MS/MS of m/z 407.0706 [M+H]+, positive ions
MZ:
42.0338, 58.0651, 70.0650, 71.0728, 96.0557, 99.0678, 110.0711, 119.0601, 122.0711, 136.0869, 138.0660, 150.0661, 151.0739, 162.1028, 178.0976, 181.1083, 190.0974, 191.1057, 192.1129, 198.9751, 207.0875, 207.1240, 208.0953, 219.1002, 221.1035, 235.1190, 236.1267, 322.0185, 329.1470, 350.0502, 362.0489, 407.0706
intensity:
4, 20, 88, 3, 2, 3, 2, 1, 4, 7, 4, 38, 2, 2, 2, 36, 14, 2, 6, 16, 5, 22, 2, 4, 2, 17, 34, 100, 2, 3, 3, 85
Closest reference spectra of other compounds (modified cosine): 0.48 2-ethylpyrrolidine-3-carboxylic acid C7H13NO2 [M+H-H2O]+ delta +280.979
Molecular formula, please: C17H19BrN4O3
Fragmentation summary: 322.0185 C13H13BrN3O2+, 150.0661 C7H8N3O+, 70.0650 C4H8N+
SMILES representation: c1cc(OC(C)C(=O)Nc2cnn(CC(=O)NC3CC3)c2)ccc1Br
Which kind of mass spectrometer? Orbitrap ID-X
Which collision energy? NCE 20%
